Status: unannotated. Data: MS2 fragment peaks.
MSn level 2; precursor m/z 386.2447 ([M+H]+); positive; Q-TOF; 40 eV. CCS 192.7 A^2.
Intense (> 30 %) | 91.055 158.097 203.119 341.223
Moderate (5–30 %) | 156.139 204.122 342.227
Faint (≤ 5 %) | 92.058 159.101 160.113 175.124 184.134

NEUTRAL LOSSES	CH3NO (formamide (or NH3 + CO)) to 341.223
FORMULA	C22H31N3O3
SMILES	NC(=O)C1CCC(C(=O)N2CCC3(CCCCO3)CC2)N1Cc1ccccc1
